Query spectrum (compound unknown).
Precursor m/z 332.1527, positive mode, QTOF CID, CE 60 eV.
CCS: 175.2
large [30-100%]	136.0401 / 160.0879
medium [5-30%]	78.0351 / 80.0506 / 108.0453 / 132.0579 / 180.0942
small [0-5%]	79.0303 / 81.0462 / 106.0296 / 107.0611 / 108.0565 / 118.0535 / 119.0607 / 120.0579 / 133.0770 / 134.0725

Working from [M+H]+: M = 332.1527 - 1.0073 = 331.1454 Da.
Elemental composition C16H18FN5O2 (+2.9 ppm, RDBE 10), picked from 44 formulas within 10 ppm.
Reading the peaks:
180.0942 C9H11FN3+, loss of C7H8N2O2
136.0401 C7H6NO2+, loss of C9H13FN4
Hence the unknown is Cn1cccc(C(=O)NCC2CC(F)CN2c2cccnn2)c1=O, corresponding to C16H18FN5O2.
Isomers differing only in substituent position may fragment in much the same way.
